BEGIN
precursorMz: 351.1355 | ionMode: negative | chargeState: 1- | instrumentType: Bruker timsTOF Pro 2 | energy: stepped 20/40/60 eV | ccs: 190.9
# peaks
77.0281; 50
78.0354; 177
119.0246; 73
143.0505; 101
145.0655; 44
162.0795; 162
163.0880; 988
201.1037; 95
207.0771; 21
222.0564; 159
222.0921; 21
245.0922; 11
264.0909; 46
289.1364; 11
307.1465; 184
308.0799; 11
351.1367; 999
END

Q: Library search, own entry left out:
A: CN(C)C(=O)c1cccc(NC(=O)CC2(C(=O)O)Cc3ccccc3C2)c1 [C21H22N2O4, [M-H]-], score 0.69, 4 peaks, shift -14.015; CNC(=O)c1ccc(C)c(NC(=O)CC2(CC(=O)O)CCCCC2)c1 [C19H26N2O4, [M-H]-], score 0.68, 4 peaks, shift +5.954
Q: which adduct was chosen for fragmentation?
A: [M-H]-
Q: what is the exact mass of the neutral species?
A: 352.1423
Q: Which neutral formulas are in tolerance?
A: C20H20N2O4 (+1.3 ppm), C15H29ClN2OS2 (+5.1 ppm), C10H18F6N6O (-5.3 ppm), C11H23F3N2O7 (-8.4 ppm); 74 CHNOPSFCl formulas within 10 ppm
Q: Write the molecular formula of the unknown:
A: C20H20N2O4
Q: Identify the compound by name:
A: 2-{[1-(1-benzofuran-2-yl)ethyl](propyl)carbamoyl}pyridine-4-carboxylic acid
Q: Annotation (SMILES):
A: N(CCC)(C(=O)c1cc(C(=O)O)ccn1)C(C)c1cc2ccccc2o1
